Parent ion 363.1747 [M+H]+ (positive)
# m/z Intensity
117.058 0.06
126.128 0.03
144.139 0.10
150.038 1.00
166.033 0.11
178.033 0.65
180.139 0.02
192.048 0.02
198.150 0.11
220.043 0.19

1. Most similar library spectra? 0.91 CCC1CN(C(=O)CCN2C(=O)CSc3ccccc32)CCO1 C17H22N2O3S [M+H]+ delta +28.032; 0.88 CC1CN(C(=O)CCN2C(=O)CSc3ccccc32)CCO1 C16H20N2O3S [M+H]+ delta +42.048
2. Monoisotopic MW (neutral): 362.1664
3. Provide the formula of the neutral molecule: C19H26N2O3S
4. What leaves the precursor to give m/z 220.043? C8H17NO
5. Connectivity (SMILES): c1cccc2c1N(CCC(=O)N1CCC(CC)(CO)CC1)C(=O)CS2
6. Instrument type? Bruker timsTOF Pro 2
7. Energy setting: 40 eV
8. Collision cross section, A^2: 188.3
